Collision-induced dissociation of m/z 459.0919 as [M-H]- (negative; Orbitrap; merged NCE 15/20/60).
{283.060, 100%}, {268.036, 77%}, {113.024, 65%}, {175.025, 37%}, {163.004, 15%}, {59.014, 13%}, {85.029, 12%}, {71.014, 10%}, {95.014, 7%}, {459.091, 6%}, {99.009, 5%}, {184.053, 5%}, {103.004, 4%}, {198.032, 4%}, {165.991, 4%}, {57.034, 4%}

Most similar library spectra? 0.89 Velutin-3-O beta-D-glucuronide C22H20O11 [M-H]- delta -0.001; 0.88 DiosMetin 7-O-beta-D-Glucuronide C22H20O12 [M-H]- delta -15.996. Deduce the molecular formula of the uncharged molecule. C22H20O11. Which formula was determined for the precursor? C22H19O11-. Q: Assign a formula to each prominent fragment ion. 283.060 C16H11O5-, 268.036 C15H8O5-, 113.024 C5H5O3-. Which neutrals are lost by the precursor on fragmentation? C6H8O6 (an anhydro-hexuronic acid) to 283.060. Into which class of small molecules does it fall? Flavonoids / Flavonoid glycosides. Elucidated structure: COc1c(OC2OC(C(=O)O)C(O)C(O)C2O)cc(O)c2c(=O)cc(-c3ccccc3)oc12. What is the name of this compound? Wogonoside.
